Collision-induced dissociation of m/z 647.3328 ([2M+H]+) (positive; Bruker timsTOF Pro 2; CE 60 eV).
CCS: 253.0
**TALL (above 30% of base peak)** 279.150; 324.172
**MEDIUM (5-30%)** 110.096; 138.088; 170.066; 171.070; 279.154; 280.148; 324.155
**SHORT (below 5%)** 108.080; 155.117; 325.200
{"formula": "C19H21N3O2", "fragments": "324.172 C19H22N3O2+; 279.150 C18H19N2O+; 110.096 C7H12N+", "smiles": "NC(=O)C12CCCC1CN(C(=O)Cc1cccc3ncccc13)C2"}
